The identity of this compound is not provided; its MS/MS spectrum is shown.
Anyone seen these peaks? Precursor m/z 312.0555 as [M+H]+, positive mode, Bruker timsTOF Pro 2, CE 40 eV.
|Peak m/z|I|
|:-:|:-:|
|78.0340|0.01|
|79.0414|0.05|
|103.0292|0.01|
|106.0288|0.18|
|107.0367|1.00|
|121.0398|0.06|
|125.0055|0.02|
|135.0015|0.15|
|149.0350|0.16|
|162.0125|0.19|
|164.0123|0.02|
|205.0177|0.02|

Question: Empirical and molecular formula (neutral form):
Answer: C14H9N5O2S
Question: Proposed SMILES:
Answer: Cc1occc1-c1nnc(Sc2ccc3nccnc3n2)o1
